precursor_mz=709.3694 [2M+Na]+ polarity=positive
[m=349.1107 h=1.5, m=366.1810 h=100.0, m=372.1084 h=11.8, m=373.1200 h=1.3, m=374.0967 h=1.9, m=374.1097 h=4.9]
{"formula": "C19H25N3O3", "instrument": "Bruker timsTOF Pro 2", "collision_energy": "40 eV", "ccs": "255.3"}
